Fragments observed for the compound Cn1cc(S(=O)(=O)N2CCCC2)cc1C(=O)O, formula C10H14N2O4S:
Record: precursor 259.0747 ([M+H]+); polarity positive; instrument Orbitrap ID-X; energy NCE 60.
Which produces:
* 140.0338 [100]
* 70.0648 [28] = C4H8N+
* 42.0337 [16] = C2H4N+
* 78.0334 [11] = C5H4N+
* 80.0491 [8] = C5H6N+
* 124.0390 [7] = C6H6NO2+
* 53.0383 [3] = C4H5+
* 174.0710 [3]
